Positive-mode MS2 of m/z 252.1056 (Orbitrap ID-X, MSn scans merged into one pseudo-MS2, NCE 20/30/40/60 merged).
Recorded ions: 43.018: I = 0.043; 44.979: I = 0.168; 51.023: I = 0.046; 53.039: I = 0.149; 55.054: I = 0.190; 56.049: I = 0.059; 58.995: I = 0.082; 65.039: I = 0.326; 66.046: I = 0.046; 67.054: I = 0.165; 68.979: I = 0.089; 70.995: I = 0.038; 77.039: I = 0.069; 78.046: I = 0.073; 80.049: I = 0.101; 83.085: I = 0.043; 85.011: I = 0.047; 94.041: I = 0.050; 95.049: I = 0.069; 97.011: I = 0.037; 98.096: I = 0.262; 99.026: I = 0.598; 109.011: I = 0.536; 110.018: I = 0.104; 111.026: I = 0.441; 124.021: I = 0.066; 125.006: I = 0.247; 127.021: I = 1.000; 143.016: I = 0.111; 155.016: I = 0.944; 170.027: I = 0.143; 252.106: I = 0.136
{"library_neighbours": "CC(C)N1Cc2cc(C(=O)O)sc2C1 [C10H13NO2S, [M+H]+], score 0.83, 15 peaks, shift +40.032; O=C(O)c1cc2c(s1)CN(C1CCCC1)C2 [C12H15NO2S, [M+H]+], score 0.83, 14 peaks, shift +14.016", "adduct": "[M+H]+", "candidate_formulas": "C11H11F2N5 (+0.3 ppm), C13H17NO2S (+1.3 ppm), C6H17N7S2 (-1.4 ppm), C10H18FNO3S (-3.3 ppm), C8H12F3N5O (-4.3 ppm); 6 CHNOPSFCl formulas within 5 ppm", "formula": "C13H17NO2S", "fragments": "155.016 C7H7O2S+, 127.021 C6H7OS+, 111.026 C6H7S+, 109.011 C6H5S+, 99.026 C5H7S+", "groups": "carboxylic acid, tertiary amine, thiophene", "smiles": "O=C(O)c1cc2c(s1)CN(C1CCCCC1)C2", "name": "5-cyclohexyl-5,6-dihydro-4H-thieno[2,3-c]pyrrole-2-carboxylic acid"}
